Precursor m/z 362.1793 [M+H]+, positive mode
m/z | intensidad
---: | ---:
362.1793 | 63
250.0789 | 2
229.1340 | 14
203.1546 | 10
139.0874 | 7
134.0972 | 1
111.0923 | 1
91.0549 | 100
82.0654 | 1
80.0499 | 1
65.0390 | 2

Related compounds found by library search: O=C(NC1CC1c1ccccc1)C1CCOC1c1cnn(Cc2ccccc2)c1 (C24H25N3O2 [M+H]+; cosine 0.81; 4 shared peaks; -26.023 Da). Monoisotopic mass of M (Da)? 361.1714. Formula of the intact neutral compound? C18H21F2N5O. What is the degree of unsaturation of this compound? 10. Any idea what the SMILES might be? O=C(Nc1cnn(C(F)F)c1)N1CC2CN(Cc3ccccc3)CC2C1. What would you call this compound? (3aR,6aS)-5-benzyl-N-[1-(difluoromethyl)-1H-pyrazol-4-yl]-octahydropyrrolo[3,4-c]pyrrole-2-carboxamide. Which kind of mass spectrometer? Bruker timsTOF Pro 2. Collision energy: 20/40/60 eV combined. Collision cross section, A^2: 185.7.
